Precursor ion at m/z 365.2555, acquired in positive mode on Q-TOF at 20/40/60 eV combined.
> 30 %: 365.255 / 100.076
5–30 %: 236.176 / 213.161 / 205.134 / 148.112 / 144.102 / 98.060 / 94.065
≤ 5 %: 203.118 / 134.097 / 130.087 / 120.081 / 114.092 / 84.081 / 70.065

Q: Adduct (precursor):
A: [M+H]+
Q: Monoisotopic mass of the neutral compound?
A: 364.2474
Q: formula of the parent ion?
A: C19H33N4O3+
Q: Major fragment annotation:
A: 236.176 C13H22N3O+, 213.161 C11H21N2O2+, 205.134 C12H17N2O+, 148.112 C10H14N+, 144.102 C7H14NO2+, 100.076 C5H10NO+, 98.060 C5H8NO+, 94.065 C6H8N+
Q: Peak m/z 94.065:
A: C6H8N+
Q: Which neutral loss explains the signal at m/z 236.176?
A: C6H11NO2
Q: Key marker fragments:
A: 100.076 = methylene-morpholinium
Q: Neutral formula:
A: C19H32N4O3
Q: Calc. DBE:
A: 6
Q: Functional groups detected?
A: amide; alcohol; tertiary amine; piperidine; morpholine
Q: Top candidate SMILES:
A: CNC(=O)c1ccc(C2CCCCN2CC(O)CN2CCOCC2)n1C
